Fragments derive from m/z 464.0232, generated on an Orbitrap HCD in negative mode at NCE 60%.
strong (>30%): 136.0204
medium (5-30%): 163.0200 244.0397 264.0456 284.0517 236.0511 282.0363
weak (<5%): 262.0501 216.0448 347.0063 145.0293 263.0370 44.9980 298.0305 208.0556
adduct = [M+HCOO]-
fragments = 284.0517 C16H8F2NO2-; 282.0363 C16H6F2NO2-; 163.0200 C9H4FO2-; 136.0204 C7H3FNO-
formula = C17H10F5NO4S
rdbe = 11
groups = sulfone, alcohol, nitrile, benzene ring, aryl fluoride
smiles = N#Cc1cc(F)cc(Oc2ccc(S(=O)(=O)C(F)F)c3c2CC(F)(F)C3O)c1
name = (Rac)-PT2399
